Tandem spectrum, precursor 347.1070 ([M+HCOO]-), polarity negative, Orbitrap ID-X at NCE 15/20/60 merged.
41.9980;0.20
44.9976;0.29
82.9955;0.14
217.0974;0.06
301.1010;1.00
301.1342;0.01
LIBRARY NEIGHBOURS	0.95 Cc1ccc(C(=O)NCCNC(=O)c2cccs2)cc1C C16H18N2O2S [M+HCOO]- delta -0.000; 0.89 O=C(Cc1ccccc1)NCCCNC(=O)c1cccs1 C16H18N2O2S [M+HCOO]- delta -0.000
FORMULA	C16H18N2O2S
RDBE	9
GROUPS	amide; benzene ring; thiophene
SMILES	CCc1ccc(C(=O)NCCNC(=O)c2cccs2)cc1
